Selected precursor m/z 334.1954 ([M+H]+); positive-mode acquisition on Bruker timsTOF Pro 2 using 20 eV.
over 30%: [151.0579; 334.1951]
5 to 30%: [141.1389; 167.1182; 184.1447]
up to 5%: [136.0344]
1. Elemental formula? C18H27N3OS
2. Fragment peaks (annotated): 184.1447 C9H18N3O+; 151.0579 C9H11S+; 141.1389 C8H17N2+
3. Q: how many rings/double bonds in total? 7
4. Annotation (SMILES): CSc1ccc(C(C)NC(=O)N2CCC3CCN(C)CC32)cc1
